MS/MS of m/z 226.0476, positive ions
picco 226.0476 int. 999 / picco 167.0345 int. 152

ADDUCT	[M+Na]+
FORMULA	C11H9NO3
FRAGMENTS	167.0345 C9H6NNaO+
SMILES	O=C(O)COc1cccc2cccnc12
INSTRUMENT	Orbitrap ID-X
COLLISION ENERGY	merged NCE 20/30/60
